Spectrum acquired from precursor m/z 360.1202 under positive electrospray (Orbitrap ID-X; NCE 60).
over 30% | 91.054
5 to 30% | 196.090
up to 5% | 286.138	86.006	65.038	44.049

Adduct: [M+H]+
Formula: C18H21N3OS2
Fragments: 196.090 C9H14N3S+, 91.054 C7H7+
Diagnostic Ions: 91.054 = benzyl/tropylium
Smiles: O=C(CSCc1ccccc1)N1CC2CN(c3nccs3)CC2C1
